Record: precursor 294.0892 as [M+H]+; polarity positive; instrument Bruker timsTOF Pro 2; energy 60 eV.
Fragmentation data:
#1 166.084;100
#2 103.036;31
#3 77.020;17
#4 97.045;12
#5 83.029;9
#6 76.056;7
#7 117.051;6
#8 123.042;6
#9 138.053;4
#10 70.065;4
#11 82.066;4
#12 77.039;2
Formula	C11H14F3N3OS
Smiles	c1cnc(NC(=O)CN2CCCC(C(F)(F)F)C2)s1
